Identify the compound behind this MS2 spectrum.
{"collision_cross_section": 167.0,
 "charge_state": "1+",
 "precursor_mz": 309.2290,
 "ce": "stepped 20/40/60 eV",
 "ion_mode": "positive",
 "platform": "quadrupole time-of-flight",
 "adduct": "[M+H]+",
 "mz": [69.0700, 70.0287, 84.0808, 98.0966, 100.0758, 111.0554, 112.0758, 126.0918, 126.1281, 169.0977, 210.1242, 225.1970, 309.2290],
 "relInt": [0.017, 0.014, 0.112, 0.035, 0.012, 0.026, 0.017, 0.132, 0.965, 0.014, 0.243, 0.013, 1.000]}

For [M+H]+ the neutral molecule weighs 309.2290 - 1.0073 = 308.2217.
Taking C16H28N4O2 from the 10 candidates at 10 ppm (+1.6 ppm error, RDBE 5).
The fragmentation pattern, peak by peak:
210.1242 C10H16N3O2+, loss of C6H13N
126.1281 C8H16N+, loss of C8H13N3O2
126.0918 C7H12NO+, loss of C9H17N3O
98.0966 C6H12N+, loss of C10H17N3O2
84.0808 C5H10N+, loss of C11H19N3O2; tetrahydropyridinium (piperidine type)
Cleavage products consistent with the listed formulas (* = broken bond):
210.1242 *CCN1CC(C)OC(c2nnc(C)o2)C1
126.1281 *CCN1CCC(C)CC1
126.0918 *CCN1CC(*)OC(C)C1
98.0966 *N1CCC(C)CC1
Result: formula C16H28N4O2, SMILES Cc1nnc(C2CN(CCN3CCC(C)CC3)CC(C)O2)o1
